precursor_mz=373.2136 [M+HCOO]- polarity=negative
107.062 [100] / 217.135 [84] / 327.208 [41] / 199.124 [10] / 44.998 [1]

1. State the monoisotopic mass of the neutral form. 328.2151
2. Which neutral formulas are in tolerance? C11H30FN6O2P (+0.6 ppm), C20H28N2O2 (+1.0 ppm), C15H31F3N2S (-1.9 ppm), C17H32ClF3 (+2.8 ppm), C18H33O3P (-4.1 ppm); 13 CHNOPSFCl formulas within 5 ppm
3. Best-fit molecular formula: C20H28N2O2
4. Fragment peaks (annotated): 327.208 C20H27N2O2-, 217.135 C13H17N2O-, 107.062 C6H7N2-
5. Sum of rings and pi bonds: 8
6. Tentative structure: O=C(Nc1ccccc1NC(=O)C1CCCCC1)C1CCCCC1
7. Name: N-{2-[(cyclohexylcarbonyl)amino]phenyl}cyclohexanecarboxamide
8. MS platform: Orbitrap ID-X, MSn scans merged into one pseudo-MS2
9. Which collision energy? NCE 15/20/40/60 merged
